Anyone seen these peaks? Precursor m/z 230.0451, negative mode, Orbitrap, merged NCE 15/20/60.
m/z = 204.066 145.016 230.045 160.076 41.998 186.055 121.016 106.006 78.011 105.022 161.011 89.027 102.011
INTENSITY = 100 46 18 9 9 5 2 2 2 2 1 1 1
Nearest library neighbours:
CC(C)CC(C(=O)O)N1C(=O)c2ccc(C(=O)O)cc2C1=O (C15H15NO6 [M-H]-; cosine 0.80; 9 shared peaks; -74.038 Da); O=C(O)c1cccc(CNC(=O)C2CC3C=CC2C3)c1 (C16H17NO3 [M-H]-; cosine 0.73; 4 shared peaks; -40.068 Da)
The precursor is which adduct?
[M-H]-
Mass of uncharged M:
231.0532
Formula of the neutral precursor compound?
C12H9NO4
Main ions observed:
186.055 C11H8NO2-; 145.016 C8H3NO2-; 41.998 CNO-
What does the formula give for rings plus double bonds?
9
Which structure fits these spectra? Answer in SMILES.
C(=O)(O)c1ccc2c(c1)C(=O)N(CC=C)C2=O
